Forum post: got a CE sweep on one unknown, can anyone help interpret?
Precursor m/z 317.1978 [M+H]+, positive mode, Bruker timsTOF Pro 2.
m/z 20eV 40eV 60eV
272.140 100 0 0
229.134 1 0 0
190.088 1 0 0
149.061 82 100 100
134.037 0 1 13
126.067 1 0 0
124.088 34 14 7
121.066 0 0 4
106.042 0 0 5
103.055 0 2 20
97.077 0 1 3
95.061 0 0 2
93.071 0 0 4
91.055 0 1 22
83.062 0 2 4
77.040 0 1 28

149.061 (C9H9O2+) becomes the base peak at high energy, while 272.140 (C15H18N3O2+) holds that role at low energy.
fragments: 272.140 C15H18N3O2+, 149.061 C9H9O2+, 124.088 C6H10N3+, 103.055 C8H7+, 91.055 C7H7+, 77.040 C6H5+
formula: C17H24N4O2
smiles: Oc1cc(CC)ccc1C(=O)NCC(c1cnn(C)c1)N(C)C
